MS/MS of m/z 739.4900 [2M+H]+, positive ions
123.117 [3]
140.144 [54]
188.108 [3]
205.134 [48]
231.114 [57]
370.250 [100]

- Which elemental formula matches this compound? C22H31N3O2
- For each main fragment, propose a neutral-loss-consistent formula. 370.250 C22H32N3O2+, 231.114 C13H15N2O2+, 205.134 C12H17N2O+, 188.108 C12H14NO+, 140.144 C9H18N+
- Candidate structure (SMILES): O=C(NC1CCN(C(=O)c2ccccc2)CC1)NC1CC1C1CCCCC1
- Which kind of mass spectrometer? Bruker timsTOF Pro 2
- Collision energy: 40 eV
- Collision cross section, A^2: 290.1
